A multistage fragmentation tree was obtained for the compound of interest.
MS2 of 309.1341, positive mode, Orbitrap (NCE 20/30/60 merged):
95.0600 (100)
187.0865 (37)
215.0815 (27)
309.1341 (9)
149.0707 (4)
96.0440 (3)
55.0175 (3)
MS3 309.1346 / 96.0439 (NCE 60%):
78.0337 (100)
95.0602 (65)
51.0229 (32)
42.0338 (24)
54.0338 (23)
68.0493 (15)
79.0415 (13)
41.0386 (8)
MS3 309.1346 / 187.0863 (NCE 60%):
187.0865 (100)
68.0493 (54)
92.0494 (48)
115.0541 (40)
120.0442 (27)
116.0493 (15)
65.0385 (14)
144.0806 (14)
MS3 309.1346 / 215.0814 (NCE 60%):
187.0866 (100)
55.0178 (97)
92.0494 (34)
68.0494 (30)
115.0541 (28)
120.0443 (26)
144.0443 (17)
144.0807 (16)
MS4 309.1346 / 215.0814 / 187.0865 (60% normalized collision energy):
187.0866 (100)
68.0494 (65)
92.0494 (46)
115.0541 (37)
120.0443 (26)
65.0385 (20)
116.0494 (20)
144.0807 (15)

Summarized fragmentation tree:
C17H17N4O2+, minus C6H6N2O gives C11H11N2O+
C17H17N4O2+, minus C5H6N2 gives C12H11N2O2+, minus CO gives C11H11N2O+
{"adduct": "[M+H]+", "formula": "C17H16N4O2", "smiles": "C(=O)(CCCc1nc(=O)c2ccccc2[nH]1)Nc1ccncc1"}
